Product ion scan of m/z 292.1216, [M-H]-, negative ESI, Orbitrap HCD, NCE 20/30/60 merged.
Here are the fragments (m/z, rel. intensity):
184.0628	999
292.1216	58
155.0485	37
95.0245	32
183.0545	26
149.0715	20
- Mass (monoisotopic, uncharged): 293.1277
- Composition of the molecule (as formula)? C16H15N5O
- What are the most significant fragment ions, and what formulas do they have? 184.0628 C9H6N5-, 95.0245 C4H3N2O-
- Molecular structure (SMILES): c1ccc(-c2n[nH]nc2-c2noc(C3CC4(CC4)C3)n2)cc1
